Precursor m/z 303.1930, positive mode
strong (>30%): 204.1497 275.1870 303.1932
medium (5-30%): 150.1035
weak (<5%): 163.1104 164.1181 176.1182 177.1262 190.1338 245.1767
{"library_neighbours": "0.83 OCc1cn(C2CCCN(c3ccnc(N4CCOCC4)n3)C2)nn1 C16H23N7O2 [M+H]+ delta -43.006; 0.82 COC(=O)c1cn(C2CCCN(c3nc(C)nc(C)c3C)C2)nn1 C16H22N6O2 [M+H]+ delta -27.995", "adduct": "[M+H]+", "formula": "C15H22N6O", "smiles": "CC(C)c1nccc(N2CCCC(n3cc(CO)nn3)C2)n1", "instrument": "Bruker timsTOF Pro 2", "collision_energy": "20 eV", "ccs": "169.4"}
